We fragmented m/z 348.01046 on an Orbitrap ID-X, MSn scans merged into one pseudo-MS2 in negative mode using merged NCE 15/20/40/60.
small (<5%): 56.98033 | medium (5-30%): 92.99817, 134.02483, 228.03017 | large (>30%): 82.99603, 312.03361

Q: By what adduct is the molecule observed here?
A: [M+Cl]-
Q: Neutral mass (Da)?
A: 313.0409
Q: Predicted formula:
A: C16H11NO4S
Q: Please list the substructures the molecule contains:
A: ester; amide; benzene ring; furan; thiophene
Q: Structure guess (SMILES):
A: O=C(Oc1cccc(NC(=O)c2cccs2)c1)c1ccco1
